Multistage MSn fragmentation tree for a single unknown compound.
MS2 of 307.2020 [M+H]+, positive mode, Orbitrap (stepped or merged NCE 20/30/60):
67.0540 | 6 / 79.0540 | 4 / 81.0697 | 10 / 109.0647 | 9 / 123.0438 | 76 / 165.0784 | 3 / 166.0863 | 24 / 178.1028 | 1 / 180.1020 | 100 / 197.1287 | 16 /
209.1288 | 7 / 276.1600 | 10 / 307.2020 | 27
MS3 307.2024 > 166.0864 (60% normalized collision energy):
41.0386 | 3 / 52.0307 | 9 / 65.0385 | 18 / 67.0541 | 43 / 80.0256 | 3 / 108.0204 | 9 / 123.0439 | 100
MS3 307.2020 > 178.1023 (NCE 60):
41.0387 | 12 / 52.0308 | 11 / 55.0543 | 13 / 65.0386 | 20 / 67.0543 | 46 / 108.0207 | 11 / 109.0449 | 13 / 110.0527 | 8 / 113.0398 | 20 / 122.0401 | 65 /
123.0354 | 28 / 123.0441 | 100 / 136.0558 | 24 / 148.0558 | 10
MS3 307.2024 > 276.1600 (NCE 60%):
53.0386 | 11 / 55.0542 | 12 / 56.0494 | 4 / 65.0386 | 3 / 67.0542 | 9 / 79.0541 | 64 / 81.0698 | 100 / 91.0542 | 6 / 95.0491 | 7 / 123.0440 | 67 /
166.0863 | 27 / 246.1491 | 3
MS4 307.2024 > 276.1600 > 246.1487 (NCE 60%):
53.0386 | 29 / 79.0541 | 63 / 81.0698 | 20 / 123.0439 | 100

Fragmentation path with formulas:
C17H27N2O3+ -(C8H15NO)-> C9H12NO2+
C17H27N2O3+ -(CH5N)-> C16H22NO3+ -(CH2O)-> C15H20NO2+
1. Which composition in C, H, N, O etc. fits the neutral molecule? C17H26N2O3
2. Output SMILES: CCc1ccc(C(=O)N2CCN(C)C3(CCOCC3)CC2)o1
